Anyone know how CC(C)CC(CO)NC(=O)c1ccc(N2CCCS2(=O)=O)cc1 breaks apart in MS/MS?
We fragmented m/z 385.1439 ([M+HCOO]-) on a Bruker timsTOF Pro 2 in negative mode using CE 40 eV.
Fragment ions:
-----
90.986 <4> <C2H3O2S->
147.058 <6>
148.040 <5>
148.044 <4>
217.133 <24> <C13H17N2O->
245.128 <21> <C14H17N2O2->
245.133 <4>
247.145 <100> <C14H19N2O2->
248.143 <5>
273.162 <5>
275.173 <12> <C16H23N2O2->
339.136 <50> <C16H23N2O4S->
-----
CCS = 198.6
